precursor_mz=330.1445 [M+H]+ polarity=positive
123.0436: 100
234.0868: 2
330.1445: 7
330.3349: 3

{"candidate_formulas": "C17H19N3O4 (-1.0 ppm), C11H20N7O3P (+2.1 ppm), C12H22F3N3O2S (-3.8 ppm), C17H22ClF2NO (+4.3 ppm); 23 CHNOPSFCl formulas within 5 ppm", "formula": "C17H19N3O4", "fragments": "123.0436 C7H7O2+", "smiles": "Cc1cc(C(=O)N2CCN(C(=O)c3ncccc3O)CC2)c(C)o1", "name": "2-[4-(2,5-dimethylfuran-3-carbonyl)piperazine-1-carbonyl]pyridin-3-ol", "instrument": "Orbitrap ID-X", "collision_energy": "NCE 20%"}
